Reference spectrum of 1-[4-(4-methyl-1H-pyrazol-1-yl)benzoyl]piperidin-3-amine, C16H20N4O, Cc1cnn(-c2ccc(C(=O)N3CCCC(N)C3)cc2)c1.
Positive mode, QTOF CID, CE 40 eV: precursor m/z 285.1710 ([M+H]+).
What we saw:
strong (>30%): 185.071 [C11H9N2O+]
medium (5-30%): 130.066 [C9H8N+] 142.053 [C9H6N2+] 157.077 [C10H9N2+]
weak (<5%): 103.055 117.046 128.063 156.068 [C10H8N2+]
CCS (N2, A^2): 175.8
